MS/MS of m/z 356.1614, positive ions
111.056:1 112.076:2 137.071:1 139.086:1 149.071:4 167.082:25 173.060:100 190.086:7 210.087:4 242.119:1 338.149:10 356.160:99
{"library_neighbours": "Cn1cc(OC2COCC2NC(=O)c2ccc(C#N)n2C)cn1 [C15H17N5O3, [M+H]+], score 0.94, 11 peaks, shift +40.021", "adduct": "[M+H]+", "formula": "C19H21N3O4", "fragments": "338.149 C19H20N3O3+, 210.087 C9H12N3O3+, 190.086 C11H12NO2+, 173.060 C11H9O2+, 167.082 C8H11N2O2+", "smiles": "CCc1c(C(=O)NC2COCC2Oc2cnn(C)c2)oc2ccccc12", "instrument": "Bruker timsTOF Pro 2", "collision_energy": "20 eV", "ccs": "184.2"}
